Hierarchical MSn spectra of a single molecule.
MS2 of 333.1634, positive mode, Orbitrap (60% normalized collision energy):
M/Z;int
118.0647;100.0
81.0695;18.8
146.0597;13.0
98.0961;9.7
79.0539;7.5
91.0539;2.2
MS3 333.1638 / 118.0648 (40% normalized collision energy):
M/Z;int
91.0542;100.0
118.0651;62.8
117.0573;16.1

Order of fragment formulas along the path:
C18H25N2O2S+, minus C10H17NO2S gives C8H8N+
{"adduct": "[M+H]+", "formula": "C18H24N2O2S", "smiles": "O=C1Cc2ccccc2N1CC(=O)N1CCCCC(SCC)C1"}
